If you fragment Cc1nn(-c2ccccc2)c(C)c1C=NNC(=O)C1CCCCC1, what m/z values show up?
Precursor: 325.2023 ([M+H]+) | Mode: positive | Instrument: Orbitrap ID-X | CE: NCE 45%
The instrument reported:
198.103 999
118.065 694
215.129 344
83.085 331
173.107 292
128.107 155
55.054 118
325.203 88
200.119 25
157.076 23
153.102 21
